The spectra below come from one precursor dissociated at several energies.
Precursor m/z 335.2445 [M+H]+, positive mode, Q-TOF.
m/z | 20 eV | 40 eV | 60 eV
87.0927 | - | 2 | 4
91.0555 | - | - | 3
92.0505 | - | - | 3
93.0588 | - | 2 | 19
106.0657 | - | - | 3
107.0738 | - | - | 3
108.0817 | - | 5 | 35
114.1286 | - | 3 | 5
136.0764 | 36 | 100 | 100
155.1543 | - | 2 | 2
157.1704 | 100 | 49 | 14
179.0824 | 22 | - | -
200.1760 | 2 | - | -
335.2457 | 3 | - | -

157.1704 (C9H21N2+) is most intense at low collision energy but is overtaken by 136.0764 (C8H10NO+) at high collision energy.
Fragments: 179.0824 C9H11N2O2+, 157.1704 C9H21N2+, 136.0764 C8H10NO+, 108.0817 C7H10N+, 93.0588 C6H7N+
Formula: C18H30N4O2
Smiles: C1CN(C(=O)NCc2c(C)cc(C)[nH]c2=O)CCN1CCC(C)C
